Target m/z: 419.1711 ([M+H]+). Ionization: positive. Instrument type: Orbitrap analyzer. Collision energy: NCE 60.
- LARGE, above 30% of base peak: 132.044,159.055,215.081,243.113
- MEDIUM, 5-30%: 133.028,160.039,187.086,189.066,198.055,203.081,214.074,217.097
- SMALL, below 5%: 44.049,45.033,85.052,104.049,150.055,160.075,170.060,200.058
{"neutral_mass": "418.1641", "fragments": "243.113 C14H15N2O2+, 159.055 C9H7N2O+, 132.044 C8H6NO+", "formula": "C23H22N4O4", "groups": "amide; benzene ring", "smiles": "CCOc1ccc(-c2ccc(=O)n(CCNC(=O)Cc3noc4ccccc34)n2)cc1"}
